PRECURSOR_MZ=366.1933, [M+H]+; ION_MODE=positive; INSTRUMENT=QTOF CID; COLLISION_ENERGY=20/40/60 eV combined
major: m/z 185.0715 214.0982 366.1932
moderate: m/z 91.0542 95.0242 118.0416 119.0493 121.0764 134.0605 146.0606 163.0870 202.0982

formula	C20H23N5O2
smiles	O=C(NCC1CCCOC1c1cn[nH]c1)c1cccc(Cn2ccnc2)c1
